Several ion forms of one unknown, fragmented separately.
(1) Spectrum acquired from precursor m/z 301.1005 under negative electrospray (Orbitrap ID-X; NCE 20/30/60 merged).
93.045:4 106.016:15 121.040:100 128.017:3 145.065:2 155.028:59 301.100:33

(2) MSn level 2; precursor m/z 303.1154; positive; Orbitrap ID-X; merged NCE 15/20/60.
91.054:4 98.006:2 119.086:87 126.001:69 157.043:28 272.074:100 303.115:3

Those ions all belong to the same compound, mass 302.1078 from 301.1005 as [M-H]-, 302.1081 from 303.1154 as [M+H]+.
{"formula": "C16H18N2O2S", "fragments": "from the [M-H]- precursor, 155.028 C6H7N2OS-", "smiles": "CNC(=O)c1ccsc1NC(=O)Cc1ccc(C)cc1C"}
